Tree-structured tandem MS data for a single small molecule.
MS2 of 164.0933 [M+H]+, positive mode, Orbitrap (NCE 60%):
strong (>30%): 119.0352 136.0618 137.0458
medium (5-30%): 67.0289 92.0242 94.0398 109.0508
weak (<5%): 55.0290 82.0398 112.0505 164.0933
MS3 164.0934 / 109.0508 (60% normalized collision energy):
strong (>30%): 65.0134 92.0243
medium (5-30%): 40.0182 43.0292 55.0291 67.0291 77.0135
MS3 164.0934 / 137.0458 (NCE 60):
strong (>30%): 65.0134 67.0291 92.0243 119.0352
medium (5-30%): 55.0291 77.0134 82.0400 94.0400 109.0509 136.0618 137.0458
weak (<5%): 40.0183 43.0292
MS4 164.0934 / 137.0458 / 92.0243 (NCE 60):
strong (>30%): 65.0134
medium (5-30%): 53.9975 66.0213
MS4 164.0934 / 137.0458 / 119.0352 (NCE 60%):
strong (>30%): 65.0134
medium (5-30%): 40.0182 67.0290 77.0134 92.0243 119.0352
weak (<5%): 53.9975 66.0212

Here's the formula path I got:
C7H10N5+, minus C3H5N gives C4H5N4+
Q: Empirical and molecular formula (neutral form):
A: C7H9N5
Q: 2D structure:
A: CCn1cnc2c(N)ncnc21
Q: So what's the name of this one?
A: 9-Ethyladenine
